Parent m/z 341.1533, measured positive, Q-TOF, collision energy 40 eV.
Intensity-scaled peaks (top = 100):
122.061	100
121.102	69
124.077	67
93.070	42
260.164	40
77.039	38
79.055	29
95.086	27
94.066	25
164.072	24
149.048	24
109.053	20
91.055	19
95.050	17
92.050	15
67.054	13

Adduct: [M+H]+
Formula: C16H24N2O4S
Smiles: COc1ccc(S(N)(=O)=O)cc1NC(=O)CCC1CCCCC1
